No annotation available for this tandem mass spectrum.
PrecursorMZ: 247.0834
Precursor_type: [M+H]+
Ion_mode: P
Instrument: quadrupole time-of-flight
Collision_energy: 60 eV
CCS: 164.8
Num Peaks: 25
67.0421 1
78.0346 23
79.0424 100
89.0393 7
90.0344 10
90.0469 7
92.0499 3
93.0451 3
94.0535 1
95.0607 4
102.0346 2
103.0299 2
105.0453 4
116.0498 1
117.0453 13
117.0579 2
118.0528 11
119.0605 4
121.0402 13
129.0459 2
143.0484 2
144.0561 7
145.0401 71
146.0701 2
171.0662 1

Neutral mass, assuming [M+H]+: 247.0834 - 1.0073 = 246.0761 Da.
Accurate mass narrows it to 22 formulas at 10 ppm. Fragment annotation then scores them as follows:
C9H15N2O4P -3.3 ppm, 64%
C11H10N4O3 +3.4 ppm, 89%
C9H12F2N4S +4.3 ppm, 57%
C9H7FN8 -6.7 ppm, 62%
C11H10F4N2 -7.7 ppm, 60%
Consensus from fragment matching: C11H10N4O3 (+3.4 ppm error, RDBE 9).
Fragment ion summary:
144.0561 C8H6N3+, loss of C3H5NO3
79.0424 C5H5N+, loss of C6H6N3O3
78.0346 C5H4N+, loss of C6H7N3O3
Which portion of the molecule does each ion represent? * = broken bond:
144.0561 *c1cnn(-c2cccnc2)c1
79.0424 *c1cccnc1
78.0346 *c1cccnc1
The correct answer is 2-{[1-(pyridin-3-yl)-1H-pyrazol-4-yl]formamido}acetic acid, C11H10N4O3, SMILES O=C(O)CNC(=O)c1cnn(-c2cccnc2)c1.
